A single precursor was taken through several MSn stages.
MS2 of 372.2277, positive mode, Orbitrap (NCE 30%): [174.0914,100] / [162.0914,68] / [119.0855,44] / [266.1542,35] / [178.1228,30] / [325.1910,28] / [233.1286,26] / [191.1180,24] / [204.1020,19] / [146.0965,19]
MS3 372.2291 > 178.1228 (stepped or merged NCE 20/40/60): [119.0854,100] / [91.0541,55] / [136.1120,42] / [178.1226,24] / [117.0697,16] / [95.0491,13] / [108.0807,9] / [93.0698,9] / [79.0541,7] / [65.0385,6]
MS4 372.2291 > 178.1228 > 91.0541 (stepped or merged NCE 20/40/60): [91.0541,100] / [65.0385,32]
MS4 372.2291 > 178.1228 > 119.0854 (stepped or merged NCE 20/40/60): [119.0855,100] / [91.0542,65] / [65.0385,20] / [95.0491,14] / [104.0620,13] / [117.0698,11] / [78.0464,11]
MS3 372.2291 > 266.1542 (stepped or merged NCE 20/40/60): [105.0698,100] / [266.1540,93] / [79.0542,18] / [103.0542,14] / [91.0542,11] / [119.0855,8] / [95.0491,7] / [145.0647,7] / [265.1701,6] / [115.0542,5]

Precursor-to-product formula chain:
C21H30N3O3+ -(C10H14N2O2)-> C11H16NO+ -(C4H9NO)-> C7H7+
C21H30N3O3+ -(C10H14N2O2)-> C11H16NO+ -(C2H5NO)-> C9H11+
C21H30N3O3+ -(C3H10N2O2)-> C18H20NO+
Adduct	[M+H]+
Formula	C21H29N3O3
Smiles	CC(=O)NCC12CC(C(=O)NCCc3ccccc3)(C1)C1(CCNCC1)O2
